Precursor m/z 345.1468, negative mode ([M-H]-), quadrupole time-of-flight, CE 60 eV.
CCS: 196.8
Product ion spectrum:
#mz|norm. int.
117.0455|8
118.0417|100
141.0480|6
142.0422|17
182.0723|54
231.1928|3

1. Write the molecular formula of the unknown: C19H18N6O
2. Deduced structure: COC1CC(c2nc(-c3cccnc3)c[nH]2)N(c2ncccc2C#N)C1
